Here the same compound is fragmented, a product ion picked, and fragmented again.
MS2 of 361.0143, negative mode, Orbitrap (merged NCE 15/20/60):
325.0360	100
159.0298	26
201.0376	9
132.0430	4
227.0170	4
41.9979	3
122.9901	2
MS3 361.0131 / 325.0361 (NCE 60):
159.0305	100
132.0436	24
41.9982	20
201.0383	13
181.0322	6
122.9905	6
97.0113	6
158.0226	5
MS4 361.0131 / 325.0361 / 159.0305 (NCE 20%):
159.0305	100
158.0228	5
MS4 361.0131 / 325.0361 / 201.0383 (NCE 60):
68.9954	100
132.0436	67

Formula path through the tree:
C13H9ClF3N4OS-, minus ClH gives C13H8F3N4OS-, minus C6H5F3S gives C7H3N4O-
C13H9ClF3N4OS-, minus ClH gives C13H8F3N4OS-, minus C6H4OS gives C7H4F3N4-
{"adduct": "[M+Cl]-", "formula": "C13H9F3N4OS", "smiles": "O=C(Cc1cccs1)Nc1cnc2cc(C(F)(F)F)nn2c1"}
